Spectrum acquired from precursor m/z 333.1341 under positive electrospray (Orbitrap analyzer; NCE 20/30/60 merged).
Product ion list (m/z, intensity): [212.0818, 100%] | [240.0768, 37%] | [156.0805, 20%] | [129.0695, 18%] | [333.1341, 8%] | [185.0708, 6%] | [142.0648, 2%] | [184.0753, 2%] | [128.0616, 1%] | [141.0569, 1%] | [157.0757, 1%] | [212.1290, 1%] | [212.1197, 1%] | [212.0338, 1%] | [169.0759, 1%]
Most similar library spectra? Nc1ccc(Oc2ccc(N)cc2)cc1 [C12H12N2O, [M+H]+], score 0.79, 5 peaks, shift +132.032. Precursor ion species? [M+H]+. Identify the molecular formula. C19H16N4O2. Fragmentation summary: 240.0768 C13H10N3O2+, 212.0818 C12H10N3O+. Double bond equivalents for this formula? 14. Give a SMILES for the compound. Cc1ccc2ncc3c(=O)n(CC(=O)Nc4ccccc4)[nH]c3c2c1. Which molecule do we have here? 2-{8-METHYL-3-OXO-2H,3H,5H-PYRAZOLO[4,3-C]QUINOLIN-2-YL}-N-PHENYLACETAMIDE.
